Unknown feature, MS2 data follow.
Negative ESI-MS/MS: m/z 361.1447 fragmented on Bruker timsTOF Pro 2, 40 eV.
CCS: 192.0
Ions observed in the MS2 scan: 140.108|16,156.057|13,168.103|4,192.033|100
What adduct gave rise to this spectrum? [M-H]-. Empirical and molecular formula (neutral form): C18H23ClN4O2. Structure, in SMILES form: CC(C)(C)C(=O)NCCCC(=O)Nc1ccc(-n2ccnc2)c(Cl)c1.
